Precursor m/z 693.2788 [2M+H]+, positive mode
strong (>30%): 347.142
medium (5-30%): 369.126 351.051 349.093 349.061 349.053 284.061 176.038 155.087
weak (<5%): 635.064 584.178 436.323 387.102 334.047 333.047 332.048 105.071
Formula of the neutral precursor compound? C18H22N2O3S
Precursor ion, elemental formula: C36H45N4O6S2+
Fragment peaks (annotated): 347.142 C18H23N2O3S+, 176.038 C6H10NO3S+
Translate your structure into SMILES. CC(NC(=O)N1CCC(S(C)(=O)=O)C1)c1ccc2ccccc2c1
Which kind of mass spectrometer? Bruker timsTOF Pro 2
Which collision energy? stepped 20/40/60 eV
CCS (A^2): 240.4
